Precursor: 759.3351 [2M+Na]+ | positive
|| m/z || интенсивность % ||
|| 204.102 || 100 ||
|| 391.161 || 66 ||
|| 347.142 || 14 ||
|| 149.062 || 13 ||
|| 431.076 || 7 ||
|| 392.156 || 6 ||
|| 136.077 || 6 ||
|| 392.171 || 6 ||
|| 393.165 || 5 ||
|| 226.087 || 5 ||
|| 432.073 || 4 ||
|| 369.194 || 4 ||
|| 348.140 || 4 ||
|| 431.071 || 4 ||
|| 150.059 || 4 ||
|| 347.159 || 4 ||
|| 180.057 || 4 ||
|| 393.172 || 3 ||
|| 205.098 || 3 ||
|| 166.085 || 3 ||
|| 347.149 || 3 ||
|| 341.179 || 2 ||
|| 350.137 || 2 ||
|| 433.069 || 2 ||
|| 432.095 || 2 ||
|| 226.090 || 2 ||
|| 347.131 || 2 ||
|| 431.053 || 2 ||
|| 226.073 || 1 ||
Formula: C21H24N2O4
Groups: amide; lactam; benzene ring
Smiles: CCOc1ccccc1C(=O)NC(C)c1ccc2c(c1)OC(CC)C(=O)N2
Instrument: Bruker timsTOF Pro 2
Collision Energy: 60 eV
Ccs: 269.4
